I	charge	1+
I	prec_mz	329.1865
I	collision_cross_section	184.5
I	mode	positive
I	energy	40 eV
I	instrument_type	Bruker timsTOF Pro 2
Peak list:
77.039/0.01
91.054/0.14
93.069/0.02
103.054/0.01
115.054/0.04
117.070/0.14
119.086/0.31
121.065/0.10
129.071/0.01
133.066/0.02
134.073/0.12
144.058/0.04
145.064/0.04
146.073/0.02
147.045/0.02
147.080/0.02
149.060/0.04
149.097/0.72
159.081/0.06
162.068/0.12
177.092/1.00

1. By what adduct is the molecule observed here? [M+H]+
2. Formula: C19H24N2O3
3. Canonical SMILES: C(NCc1noc2c1CCCC2)c1cc(OC)cc2c1OC(C)C2
